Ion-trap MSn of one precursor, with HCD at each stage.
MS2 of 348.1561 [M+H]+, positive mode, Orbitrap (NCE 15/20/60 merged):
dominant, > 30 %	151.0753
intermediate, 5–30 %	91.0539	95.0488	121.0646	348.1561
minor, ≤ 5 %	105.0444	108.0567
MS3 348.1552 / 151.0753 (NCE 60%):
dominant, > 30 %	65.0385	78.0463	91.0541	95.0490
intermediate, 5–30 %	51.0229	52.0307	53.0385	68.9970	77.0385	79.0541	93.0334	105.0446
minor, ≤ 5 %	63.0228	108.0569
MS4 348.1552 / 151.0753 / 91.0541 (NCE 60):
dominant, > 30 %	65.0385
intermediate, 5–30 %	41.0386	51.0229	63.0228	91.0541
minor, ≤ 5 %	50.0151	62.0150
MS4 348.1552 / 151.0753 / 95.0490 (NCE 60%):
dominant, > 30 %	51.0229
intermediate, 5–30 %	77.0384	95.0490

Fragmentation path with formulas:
C17H22N3O5+, minus C8H11N3O3 gives C9H11O2+, minus C2H4O2 gives C7H7+
C17H22N3O5+, minus C8H11N3O3 gives C9H11O2+, minus C3H4O gives C6H7O+
Formula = C17H21N3O5
Smiles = CCOC(=O)c1cc(C(=O)NCc2cc(OC)cc(OC)c2)nn1C
